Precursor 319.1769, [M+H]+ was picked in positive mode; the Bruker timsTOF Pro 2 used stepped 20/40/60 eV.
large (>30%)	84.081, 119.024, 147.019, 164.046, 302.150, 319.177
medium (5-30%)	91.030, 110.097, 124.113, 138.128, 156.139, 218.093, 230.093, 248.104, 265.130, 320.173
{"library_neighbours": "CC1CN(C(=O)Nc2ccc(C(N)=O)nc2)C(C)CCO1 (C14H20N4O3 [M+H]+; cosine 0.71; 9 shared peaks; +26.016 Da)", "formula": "C16H22N4O3", "precursor_ion": "C16H23N4O3+", "fragments": "302.150 C16H20N3O3+; 248.104 C12H14N3O3+; 164.046 C7H6N3O2+; 156.139 C9H18NO+; 147.019 C7H3N2O2+; 138.128 C9H16N+; 119.024 C6H3N2O+; 84.081 C5H10N+", "name": "5-{[3-(cyclopropylmethoxy)piperidine-1-carbonyl]amino}pyridine-2-carboxamide", "smiles": "NC(=O)c1ccc(NC(=O)N2CCCC(OCC3CC3)C2)cn1"}
